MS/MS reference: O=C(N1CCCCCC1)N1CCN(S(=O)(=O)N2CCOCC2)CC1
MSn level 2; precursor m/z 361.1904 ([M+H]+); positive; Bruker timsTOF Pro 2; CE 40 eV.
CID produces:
m/z 70.0651 33; 81.0701 38; 83.0857 280; 98.0965 223; 114.0552 35; 126.0918 1000.
